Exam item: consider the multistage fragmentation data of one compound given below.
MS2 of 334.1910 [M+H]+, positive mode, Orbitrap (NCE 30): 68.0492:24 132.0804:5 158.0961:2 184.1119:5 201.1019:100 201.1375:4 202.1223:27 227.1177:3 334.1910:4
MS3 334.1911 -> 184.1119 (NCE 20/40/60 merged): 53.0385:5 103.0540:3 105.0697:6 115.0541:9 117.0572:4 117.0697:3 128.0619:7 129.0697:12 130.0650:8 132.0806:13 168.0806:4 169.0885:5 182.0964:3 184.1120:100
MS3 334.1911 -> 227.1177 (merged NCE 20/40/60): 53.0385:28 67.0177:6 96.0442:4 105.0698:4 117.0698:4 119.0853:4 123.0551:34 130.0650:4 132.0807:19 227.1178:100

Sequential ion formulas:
C21H24N3O+ -(C8H10N2O)-> C13H14N+
C21H24N3O+ -(C7H9N)-> C14H15N2O+
- Proposed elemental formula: C21H23N3O
- Canonical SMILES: Cc1ccccc1NC(=O)NCC#CCN1CCc2ccccc2C1
